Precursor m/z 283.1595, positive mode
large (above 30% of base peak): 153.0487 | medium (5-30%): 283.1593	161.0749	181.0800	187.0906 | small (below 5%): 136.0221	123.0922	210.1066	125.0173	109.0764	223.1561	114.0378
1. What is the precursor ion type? [M+H]+
2. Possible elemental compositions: C14H28Cl2O (+1.8 ppm), C8H17F3N8 (-2.1 ppm), C13H22N4OS (+2.8 ppm), C11H27N2O2PS (-3.1 ppm), C10H20F2N4O3 (+6.7 ppm); 17 CHNOPSFCl formulas within 10 ppm
3. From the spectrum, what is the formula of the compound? C13H22N4OS
4. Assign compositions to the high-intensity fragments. 181.0800 C9H13N2S+, 161.0749 C6H13N2OS+, 153.0487 C7H9N2S+
5. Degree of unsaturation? 5
6. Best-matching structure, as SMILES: CCn1cc(C2CSCCN2CC(=O)N(C)C)cn1
7. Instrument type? Bruker timsTOF Pro 2
8. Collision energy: 20 eV
9. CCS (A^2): 164.1
